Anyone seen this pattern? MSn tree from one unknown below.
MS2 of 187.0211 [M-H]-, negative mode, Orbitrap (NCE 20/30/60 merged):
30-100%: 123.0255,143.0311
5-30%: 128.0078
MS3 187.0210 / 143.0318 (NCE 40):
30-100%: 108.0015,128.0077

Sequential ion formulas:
C8H5F2O3-, minus CO2 gives C7H5F2O-
Write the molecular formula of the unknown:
C8H6F2O3
Record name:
2,6-Difluoro-3-methoxybenzoic acid
Which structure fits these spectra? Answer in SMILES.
COc1ccc(F)c(C(=O)O)c1F
